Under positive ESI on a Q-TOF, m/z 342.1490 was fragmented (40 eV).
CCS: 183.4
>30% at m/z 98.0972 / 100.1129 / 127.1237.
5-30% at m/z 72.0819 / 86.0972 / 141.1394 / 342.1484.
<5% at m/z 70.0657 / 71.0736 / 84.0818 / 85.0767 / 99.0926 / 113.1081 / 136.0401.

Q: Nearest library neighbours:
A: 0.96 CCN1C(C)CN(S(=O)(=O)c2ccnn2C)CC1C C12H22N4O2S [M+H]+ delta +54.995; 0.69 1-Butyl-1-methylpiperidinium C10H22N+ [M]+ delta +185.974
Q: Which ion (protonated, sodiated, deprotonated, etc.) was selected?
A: [M+H]+
Q: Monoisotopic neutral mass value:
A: 341.1409
Q: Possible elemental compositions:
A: C15H23N3O4S (+2.3 ppm), C13H28NO5PS (-2.5 ppm), C14H28ClNO4S (-3.0 ppm), C15H23F4NOS (-5.6 ppm), C17H21F2NO4 (-6.3 ppm); 54 CHNOPSFCl formulas within 10 ppm
Q: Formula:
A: C15H23N3O4S
Q: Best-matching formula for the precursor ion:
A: C15H24N3O4S+
Q: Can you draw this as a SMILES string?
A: O=S(=O)(c1ccc(C(=O)OC)nc1)N1CC(C)N(CC)C(C)C1
Q: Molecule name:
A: methyl 5-{[(3R,5S)-4-ethyl-3,5-dimethylpiperazin-1-yl]sulfonyl}pyridine-2-carboxylate
